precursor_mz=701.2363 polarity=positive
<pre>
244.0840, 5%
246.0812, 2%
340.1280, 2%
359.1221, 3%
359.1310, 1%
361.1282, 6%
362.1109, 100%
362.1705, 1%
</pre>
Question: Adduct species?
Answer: [2M+Na]+
Question: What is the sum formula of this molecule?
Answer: C18H17N3O4
Question: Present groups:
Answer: amide, nitrile, benzene ring, furan
Question: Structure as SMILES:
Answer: c1(C#N)ccccc1OCc1ccc(C(=O)N2CC(C(=O)NC)C2)o1
Question: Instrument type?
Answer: Bruker timsTOF Pro 2
Question: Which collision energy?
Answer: 40 eV
Question: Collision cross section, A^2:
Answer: 251.4
